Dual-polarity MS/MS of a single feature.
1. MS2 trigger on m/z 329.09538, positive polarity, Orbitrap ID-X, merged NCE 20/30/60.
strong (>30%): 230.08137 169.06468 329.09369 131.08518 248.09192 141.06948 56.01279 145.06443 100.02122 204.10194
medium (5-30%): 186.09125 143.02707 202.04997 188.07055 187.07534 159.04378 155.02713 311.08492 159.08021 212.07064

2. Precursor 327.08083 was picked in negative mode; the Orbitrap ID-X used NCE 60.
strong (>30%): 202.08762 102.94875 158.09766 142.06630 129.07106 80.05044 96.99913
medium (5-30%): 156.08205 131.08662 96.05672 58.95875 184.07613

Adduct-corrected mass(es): 328.0881 from 329.09538 as [M+H]+; 328.0881 from 327.08083 as [M-H]-.
Formula	C17H16N2O3S
Fragments	from the [M-H]- precursor, 202.08762 C12H12NO2-; 158.09766 C11H12N-; 142.06630 C10H8N-; 129.07106 C10H9-; 80.05044 C5H6N-
Smiles	c12ccccc1C(=O)OC21CCN(C(=O)Nc2cccs2)CC1
